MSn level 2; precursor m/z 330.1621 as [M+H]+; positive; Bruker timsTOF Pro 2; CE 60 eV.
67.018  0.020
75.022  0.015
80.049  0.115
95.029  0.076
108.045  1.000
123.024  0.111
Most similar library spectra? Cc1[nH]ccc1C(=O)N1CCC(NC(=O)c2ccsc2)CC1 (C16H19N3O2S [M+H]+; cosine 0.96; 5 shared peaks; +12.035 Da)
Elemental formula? C18H20FN3O2
Peak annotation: 123.024 C7H4FO+; 108.045 C6H6NO+; 95.029 C6H4F+; 80.049 C5H6N+
Structure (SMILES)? Cc1[nH]ccc1C(=O)NC1CCN(C(=O)c2ccccc2F)CC1
